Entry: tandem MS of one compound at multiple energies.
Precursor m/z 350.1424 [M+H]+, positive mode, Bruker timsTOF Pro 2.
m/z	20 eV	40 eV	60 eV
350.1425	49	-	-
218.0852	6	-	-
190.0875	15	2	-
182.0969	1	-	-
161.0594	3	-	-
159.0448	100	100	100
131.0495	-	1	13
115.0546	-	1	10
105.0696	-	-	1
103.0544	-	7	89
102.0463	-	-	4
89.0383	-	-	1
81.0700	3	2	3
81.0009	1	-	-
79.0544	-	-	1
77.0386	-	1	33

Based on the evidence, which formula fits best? C18H23NO4S. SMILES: c1cccc2oc(C(=O)N(C)C3CCCCC3S(C)(=O)=O)c(C)c12.
